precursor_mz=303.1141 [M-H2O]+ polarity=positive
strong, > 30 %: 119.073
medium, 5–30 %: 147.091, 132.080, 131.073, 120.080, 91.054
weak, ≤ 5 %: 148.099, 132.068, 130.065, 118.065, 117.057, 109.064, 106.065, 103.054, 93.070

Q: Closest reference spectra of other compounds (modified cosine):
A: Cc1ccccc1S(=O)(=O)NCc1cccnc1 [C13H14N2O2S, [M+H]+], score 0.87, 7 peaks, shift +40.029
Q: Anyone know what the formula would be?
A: C14H19N5O2S
Q: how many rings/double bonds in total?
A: 8
Q: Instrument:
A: Orbitrap ID-X
Q: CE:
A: NCE 60
